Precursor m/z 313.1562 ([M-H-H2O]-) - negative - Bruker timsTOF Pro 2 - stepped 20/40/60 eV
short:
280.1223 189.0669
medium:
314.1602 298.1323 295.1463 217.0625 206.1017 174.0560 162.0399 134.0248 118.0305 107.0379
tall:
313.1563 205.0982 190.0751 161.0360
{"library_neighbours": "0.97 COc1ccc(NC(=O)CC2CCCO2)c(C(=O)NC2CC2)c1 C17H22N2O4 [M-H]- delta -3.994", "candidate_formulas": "C18H24N2O4 (+1.3 ppm), C21H23F3 (-3.4 ppm), C18H24F4O (-6.9 ppm); 35 CHNOPSFCl formulas within 10 ppm", "formula": "C18H24N2O4", "precursor_ion": "C18H21N2O3-", "smiles": "CC(NC(=O)CC1CCCC1)C(=O)NCc1cccc2c1OCO2"}
